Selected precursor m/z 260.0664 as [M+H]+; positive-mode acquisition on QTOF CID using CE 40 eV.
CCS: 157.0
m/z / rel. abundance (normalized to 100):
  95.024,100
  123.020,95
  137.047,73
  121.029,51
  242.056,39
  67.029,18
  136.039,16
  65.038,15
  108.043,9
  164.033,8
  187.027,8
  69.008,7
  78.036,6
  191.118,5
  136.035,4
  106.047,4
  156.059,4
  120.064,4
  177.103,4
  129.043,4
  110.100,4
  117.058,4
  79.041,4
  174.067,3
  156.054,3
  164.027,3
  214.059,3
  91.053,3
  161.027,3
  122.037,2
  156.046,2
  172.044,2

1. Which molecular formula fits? C12H9N3O4
2. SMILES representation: O=C(Nc1ccc2c(c1)OCO2)c1ccc(=O)[nH]n1
